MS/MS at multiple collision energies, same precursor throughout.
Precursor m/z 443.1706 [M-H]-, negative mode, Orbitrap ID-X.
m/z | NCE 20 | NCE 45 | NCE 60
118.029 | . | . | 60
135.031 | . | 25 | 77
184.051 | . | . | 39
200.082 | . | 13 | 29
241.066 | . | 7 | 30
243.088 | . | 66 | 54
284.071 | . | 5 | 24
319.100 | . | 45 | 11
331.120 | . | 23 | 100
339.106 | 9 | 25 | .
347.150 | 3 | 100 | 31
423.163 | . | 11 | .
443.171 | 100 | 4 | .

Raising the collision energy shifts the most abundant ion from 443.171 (C23H22F3N4O2-) to 331.120 (C19H15N4O2-).
{"formula": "C23H23F3N4O2", "smiles": "COc1ccc(C2CC(C(F)(F)F)n3ncc(C(=O)NCCc4ccccc4)c3N2)cc1"}
